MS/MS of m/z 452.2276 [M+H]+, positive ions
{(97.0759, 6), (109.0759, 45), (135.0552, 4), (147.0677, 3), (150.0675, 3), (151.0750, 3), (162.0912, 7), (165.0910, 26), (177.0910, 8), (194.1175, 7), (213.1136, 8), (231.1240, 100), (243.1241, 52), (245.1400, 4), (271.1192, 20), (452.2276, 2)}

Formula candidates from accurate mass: C23H33NO8 (-0.7 ppm), C15H35ClFN5O7 (-1.3 ppm), C16H30FN7O7 (+2.8 ppm), C24H29N5O4 (-3.6 ppm), C18H35FN5O3PS (+4.6 ppm); 62 CHNOPSFCl formulas within 5 ppm
What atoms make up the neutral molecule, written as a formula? C24H29N5O4
Fragment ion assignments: 271.1192 C14H15N4O2+; 243.1241 C13H15N4O+; 231.1240 C12H15N4O+; 165.0910 C10H13O2+; 109.0759 C6H9N2+
Inferred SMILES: COc1ccc(CCNC(=O)Cn2c(-n3nc(C)cc3C)nc3c(c2=O)CCC3)cc1OC
Instrument: Orbitrap ID-X
Which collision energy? NCE 45
